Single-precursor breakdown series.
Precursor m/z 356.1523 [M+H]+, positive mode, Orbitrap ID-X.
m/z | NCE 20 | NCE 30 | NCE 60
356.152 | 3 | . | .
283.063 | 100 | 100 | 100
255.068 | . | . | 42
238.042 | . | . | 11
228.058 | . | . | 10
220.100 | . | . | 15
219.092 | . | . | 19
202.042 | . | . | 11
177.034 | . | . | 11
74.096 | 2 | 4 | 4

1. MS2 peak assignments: 283.063 C16H12ClN2O+, 255.068 C15H12ClN2+, 238.042 C15H9ClN+, 220.100 C15H12N2+, 219.092 C15H11N2+
2. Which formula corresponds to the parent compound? C20H22ClN3O
3. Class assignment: Organoheterocyclic compounds > Quinolines and derivatives > Aminoquinolines and derivatives
4. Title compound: amodiaquine
5. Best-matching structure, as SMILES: CCN(CC)Cc1cc(Nc2ccnc3cc(Cl)ccc23)ccc1O
